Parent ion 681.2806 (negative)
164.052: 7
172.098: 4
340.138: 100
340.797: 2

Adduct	[2M-H]-
Formula	C17H21F2NO4
Fragments	172.098 C8H14NO3-, 164.052 C9H7FNO-
Smiles	O=C(CCc1ccc(F)cc1F)NCC(C(=O)O)C1CCOCC1
Name	3-[3-(2,4-difluorophenyl)propanamido]-2-(oxan-4-yl)propanoic acid
Instrument	Bruker timsTOF Pro 2
Collision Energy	40 eV
Ccs	251.7
